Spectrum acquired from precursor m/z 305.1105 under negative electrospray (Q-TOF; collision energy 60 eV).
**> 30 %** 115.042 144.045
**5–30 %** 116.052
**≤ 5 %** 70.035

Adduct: [M-H]-
Neutral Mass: 306.1180
Formula: C16H16F2N2O2
Fragments: 144.045 C9H6NO-, 116.052 C5H7FNO-, 115.042 C8H5N-
Smiles: c1cccc2cc(C(=O)N3CC(F)(F)CCC3C)[nH]c(=O)c12
